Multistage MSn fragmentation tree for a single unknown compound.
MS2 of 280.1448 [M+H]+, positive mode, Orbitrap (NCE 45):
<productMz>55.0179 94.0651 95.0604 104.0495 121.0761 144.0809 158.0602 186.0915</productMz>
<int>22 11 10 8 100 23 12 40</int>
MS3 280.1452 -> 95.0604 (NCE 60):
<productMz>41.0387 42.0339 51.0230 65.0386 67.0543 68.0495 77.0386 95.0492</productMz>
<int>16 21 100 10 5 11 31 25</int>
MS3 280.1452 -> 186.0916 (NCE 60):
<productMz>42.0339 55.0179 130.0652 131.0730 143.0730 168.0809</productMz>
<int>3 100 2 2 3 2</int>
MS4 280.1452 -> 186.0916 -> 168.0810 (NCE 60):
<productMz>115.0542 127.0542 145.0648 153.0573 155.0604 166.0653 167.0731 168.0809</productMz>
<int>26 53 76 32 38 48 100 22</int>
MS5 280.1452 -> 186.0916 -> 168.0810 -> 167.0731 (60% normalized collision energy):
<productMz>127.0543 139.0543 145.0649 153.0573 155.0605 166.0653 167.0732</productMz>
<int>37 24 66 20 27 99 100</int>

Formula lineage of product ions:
C17H18N3O+ -(C12H11NO)-> C5H7N2+
C17H18N3O+ -(C5H6N2)-> C12H12NO+ -(H2O)-> C12H10N+ -(H)-> C12H9N+
{"formula": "C17H17N3O", "class": "N-alkylindoles", "smiles": "Cn1cc(C(=O)C2CCc3nc[nH]c3C2)c2ccccc21", "name": "Ramosetron"}
